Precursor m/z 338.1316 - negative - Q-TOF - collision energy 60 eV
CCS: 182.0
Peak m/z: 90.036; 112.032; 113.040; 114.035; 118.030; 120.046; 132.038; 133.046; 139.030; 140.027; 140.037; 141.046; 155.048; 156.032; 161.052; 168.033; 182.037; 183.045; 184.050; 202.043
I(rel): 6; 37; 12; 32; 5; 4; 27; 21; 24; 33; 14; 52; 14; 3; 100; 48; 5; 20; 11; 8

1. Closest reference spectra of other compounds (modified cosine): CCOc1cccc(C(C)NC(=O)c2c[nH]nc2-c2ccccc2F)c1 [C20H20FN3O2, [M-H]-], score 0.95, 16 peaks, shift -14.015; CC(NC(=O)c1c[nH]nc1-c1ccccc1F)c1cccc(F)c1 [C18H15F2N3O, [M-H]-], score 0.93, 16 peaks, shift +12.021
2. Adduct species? [M-H]-
3. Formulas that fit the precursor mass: C21H22ClNO (-0.3 ppm), C14H21F4N3S (-1.0 ppm), C19H18FN3O2 (+1.7 ppm), C22H17N3O (+5.1 ppm), C11H23ClFN7S (-5.7 ppm); 50 CHNOPSFCl formulas within 10 ppm
4. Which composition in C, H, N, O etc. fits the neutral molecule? C19H18FN3O2
5. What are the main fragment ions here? 168.033 C10H4N2O-; 161.052 C9H6FN2-; 141.046 C9H5N2-
6. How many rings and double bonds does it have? 12
7. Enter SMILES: COc1cccc(C(C)NC(=O)c2c[nH]nc2-c2ccccc2F)c1
8. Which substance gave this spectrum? 3-(2-fluorophenyl)-N-[1-(3-methoxyphenyl)ethyl]-1H-pyrazole-4-carboxamide
